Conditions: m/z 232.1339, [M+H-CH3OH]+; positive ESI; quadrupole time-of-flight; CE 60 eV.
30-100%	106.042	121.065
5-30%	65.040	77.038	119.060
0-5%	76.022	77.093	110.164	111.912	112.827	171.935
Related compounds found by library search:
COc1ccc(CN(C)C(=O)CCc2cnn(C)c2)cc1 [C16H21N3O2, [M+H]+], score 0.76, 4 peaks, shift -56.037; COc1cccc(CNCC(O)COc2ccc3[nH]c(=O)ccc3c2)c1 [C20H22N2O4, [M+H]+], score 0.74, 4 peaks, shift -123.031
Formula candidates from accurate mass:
C8H21N7OS (0.0 ppm), C15H21NO3 (+2.6 ppm), C10H22ClN5O (+5.9 ppm), C13H18FN5 (-6.8 ppm), C8H18FN7O2 (+8.5 ppm); 8 CHNOPSFCl formulas within 10 ppm
Neutral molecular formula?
C15H21NO3
Major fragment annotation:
121.065 C8H9O+; 106.042 C7H6O+; 77.038 C6H5+; 65.040 C5H5+
Key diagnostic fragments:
77.038 = phenyl
SMILES:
COCC1CCC1NC(=O)c1ccc(OC)cc1C
Compound:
4-methoxy-N-[(1R,2S)-2-(methoxymethyl)cyclobutyl]-2-methylbenzamide
